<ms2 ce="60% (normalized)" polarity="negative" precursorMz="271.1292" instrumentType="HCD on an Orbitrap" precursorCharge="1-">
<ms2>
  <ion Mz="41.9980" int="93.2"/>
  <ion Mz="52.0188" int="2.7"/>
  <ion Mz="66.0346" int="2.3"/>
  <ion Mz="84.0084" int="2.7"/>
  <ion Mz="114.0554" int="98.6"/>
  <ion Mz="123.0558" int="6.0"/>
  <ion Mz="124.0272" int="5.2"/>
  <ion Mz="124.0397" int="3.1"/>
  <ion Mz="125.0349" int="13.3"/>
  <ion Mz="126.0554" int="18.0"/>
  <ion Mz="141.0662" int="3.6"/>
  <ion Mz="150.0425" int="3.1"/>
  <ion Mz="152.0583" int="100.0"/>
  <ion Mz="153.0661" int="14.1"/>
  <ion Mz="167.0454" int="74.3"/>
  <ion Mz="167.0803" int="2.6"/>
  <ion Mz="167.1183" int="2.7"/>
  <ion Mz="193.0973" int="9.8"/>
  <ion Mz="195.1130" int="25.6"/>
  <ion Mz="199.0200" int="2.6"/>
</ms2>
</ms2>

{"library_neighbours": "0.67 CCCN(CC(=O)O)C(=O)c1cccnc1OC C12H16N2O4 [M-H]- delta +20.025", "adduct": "[M-H]-", "candidate_formulas": "C7H21ClN6O3 (+0.4 ppm), C10H22F2N2O2S (-1.9 ppm), C12H20N2O5 (-2.7 ppm), C12H23ClF2O2 (+3.7 ppm); 9 CHNOPSFCl formulas within 5 ppm", "formula": "C12H20N2O5", "fragments": "195.1130 C10H15N2O2-, 167.0454 C7H7N2O3-, 153.0661 C7H9N2O2-, 152.0583 C7H8N2O2-, 126.0554 C6H8NO2-, 125.0349 C5H5N2O2-, 114.0554 C5H8NO2-, 41.9980 CNO-", "smiles": "COC(=O)NC(C(=O)N1CCCC1C(=O)O)C(C)C"}
